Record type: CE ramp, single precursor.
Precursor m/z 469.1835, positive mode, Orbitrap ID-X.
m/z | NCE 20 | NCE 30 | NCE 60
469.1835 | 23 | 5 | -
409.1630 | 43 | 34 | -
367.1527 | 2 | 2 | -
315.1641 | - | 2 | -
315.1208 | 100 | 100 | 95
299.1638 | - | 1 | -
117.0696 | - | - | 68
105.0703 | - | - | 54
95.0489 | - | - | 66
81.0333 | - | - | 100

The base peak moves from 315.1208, C16H20NaO5+, at the lowest energy to 81.0333, C5H5O+, at the highest.
How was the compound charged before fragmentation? [M+Na]+. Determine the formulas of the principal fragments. 409.1630 C22H26NaO6+, 315.1208 C16H20NaO5+, 117.0696 C9H9+, 105.0703 C8H9+, 95.0489 C6H7O+, 81.0333 C5H5O+. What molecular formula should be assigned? C24H30O8. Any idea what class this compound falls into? Dicarboxylic acids and derivatives. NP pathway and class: Terpenoids > Diterpenoids > Colensane and Clerodane diterpenoids. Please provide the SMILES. CC(=O)OCC12C(=O)CC(C)C3(CC(c4ccoc4)OC3OC(C)=O)C1CCCC21CO1. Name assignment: Gnaphalidin.
